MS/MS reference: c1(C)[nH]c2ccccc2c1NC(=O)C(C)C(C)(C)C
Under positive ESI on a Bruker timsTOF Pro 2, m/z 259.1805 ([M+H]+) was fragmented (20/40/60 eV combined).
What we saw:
(259.181 17) C16H23N2O+|(147.092 73) C9H11N2+|(132.069 19) C8H8N2+|(130.066 100) C9H8N+|(104.051 4)|(103.055 7)|(85.101 22) C6H13+|(77.039 5) C6H5+
CCS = 163.0
